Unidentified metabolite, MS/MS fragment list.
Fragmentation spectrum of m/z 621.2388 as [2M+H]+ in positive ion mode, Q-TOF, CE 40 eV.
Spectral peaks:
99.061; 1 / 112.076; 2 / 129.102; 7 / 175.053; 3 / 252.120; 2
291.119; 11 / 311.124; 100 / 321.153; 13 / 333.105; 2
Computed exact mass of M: 310.1163. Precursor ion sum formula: C24H41F4N4O6S2+. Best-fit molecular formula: C12H20F2N2O3S. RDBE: 3. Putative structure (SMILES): CCN1CC(NS(=O)(=O)CC2CCCC2(F)F)CC1=O.
